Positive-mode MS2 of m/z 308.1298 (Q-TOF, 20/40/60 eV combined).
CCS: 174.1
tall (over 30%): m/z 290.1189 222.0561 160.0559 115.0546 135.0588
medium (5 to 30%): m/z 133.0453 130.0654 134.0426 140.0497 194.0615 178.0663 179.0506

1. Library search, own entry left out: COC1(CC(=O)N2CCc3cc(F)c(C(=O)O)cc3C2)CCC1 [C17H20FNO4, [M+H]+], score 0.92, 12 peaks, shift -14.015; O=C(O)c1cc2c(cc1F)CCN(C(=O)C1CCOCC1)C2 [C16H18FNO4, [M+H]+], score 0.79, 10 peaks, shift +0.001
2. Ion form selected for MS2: [M+H]+
3. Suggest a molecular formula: C16H18FNO4
4. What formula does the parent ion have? C16H19FNO4+
5. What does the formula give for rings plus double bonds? 8
6. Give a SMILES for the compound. O=C(O)c1cc2c(cc1F)CCN(C(=O)CC1(O)CCC1)C2
